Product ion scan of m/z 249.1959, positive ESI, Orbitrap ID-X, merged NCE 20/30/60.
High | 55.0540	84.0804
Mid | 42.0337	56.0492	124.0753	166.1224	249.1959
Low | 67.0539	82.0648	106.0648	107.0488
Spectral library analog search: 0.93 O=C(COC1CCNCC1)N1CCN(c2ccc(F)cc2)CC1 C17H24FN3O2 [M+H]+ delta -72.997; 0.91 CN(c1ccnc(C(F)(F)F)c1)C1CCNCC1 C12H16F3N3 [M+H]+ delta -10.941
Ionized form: [M+H]+
Neutral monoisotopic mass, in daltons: 248.1889
Which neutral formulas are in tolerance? C15H24N2O (-1.0 ppm)
Elemental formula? C15H24N2O
Give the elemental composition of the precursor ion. C15H25N2O+
Top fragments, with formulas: 84.0804 C5H10N+, 56.0492 C3H6N+, 55.0540 C4H7+
Tentative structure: Cc1cc(N)c(OC(C)C)cc1C1CCNCC1
